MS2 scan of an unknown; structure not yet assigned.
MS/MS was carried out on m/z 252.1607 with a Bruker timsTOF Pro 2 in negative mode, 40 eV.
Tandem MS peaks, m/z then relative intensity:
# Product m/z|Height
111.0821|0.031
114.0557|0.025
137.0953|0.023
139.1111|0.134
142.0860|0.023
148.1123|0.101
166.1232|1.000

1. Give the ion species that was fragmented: [M-H]-
2. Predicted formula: C14H23NO3
3. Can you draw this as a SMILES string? C1(C(=O)N(CC(C)C(=O)O)C2CC2)CCCCC1
